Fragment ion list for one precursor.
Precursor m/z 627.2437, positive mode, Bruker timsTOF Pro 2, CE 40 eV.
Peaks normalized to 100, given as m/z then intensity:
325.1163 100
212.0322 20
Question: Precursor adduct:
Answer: [2M+Na]+
Question: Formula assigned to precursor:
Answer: C32H36N4NaO8+
Question: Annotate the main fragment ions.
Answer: 325.1163 C16H18N2NaO4+, 212.0322 C10H7NNaO3+
Question: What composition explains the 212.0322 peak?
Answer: C10H7NNaO3+
Question: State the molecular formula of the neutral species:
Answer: C16H18N2O4
Question: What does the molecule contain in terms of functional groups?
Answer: carboxylic acid; amide; benzene ring
Question: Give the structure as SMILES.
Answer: CC(C)(C)C(NC(=O)c1coc(-c2ccccc2)n1)C(=O)O
